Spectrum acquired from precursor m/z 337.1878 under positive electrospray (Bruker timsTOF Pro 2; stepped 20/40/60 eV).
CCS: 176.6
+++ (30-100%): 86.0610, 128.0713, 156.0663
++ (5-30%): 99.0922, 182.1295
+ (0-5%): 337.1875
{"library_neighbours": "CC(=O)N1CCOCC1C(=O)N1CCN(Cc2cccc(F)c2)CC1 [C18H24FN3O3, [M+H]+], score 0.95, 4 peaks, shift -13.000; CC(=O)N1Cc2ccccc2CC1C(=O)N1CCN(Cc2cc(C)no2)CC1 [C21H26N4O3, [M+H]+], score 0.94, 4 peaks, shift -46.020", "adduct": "[M+H]+", "candidate_formulas": "C16H24N4O4 (+2.3 ppm), C15H29ClN2O4 (-3.2 ppm), C14H29FN4S2 (-3.7 ppm), C15H28O8 (+6.3 ppm); 28 CHNOPSFCl formulas within 10 ppm", "formula": "C16H24N4O4", "precursor_ion": "C16H25N4O4+", "fragments": "156.0663 C7H10NO3+, 128.0713 C6H10NO2+, 86.0610 C4H8NO+", "smiles": "c1(CN2CCN(C(=O)C3COCCN3C(C)=O)CC2)cc(C)on1"}
